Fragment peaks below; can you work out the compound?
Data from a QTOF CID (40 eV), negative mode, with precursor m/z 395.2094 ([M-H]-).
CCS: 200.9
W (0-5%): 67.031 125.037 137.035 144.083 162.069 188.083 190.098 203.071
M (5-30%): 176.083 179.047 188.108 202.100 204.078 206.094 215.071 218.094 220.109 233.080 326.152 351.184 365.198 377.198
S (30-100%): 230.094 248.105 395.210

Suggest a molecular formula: C22H28N4O3. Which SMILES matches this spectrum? Cc1nc(N2CCOCC2)[nH]c(=O)c1CCC(=O)N1Cc2ccccc2CC1C.
